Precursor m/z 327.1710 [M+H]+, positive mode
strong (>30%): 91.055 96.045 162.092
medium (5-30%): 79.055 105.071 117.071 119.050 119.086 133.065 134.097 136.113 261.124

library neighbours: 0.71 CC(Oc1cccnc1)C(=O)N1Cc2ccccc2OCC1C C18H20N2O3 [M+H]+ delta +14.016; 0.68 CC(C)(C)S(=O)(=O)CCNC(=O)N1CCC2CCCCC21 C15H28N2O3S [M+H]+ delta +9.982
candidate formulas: C19H22N2O3 (+2.1 ppm), C12H19FN8O2 (+6.8 ppm), C15H28ClFO4 (-7.0 ppm); 39 CHNOPSFCl formulas within 10 ppm
formula: C19H22N2O3
fragments: 261.124 C14H17N2O3+; 162.092 C10H12NO+; 136.113 C9H14N+; 134.097 C9H12N+; 119.086 C9H11+; 105.071 C8H9+; 96.045 C5H6NO+; 91.055 C7H7+
name: (2R,6S)-N-[(2,3-dihydro-1,4-benzodioxin-2-yl)methyl]-4-azatricyclo[5.2.1.0,2,6]dec-8-ene-4-carboxamide
smiles: O=C(NCC1COc2ccccc2O1)N1CC2C3C=CC(C3)C2C1
instrument: Bruker timsTOF Pro 2
collision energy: 40 eV
ccs: 175.9
